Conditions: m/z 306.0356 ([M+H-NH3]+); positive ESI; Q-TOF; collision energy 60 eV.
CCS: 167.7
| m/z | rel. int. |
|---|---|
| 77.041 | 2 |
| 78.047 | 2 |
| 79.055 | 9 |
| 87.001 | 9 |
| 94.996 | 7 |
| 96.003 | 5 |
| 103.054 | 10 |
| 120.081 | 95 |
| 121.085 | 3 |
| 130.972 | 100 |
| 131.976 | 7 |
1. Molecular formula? C15H15ClN2O2S
2. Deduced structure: CC(NC(=O)Cc1ccc(Cl)s1)(C(N)=O)c1ccccc1
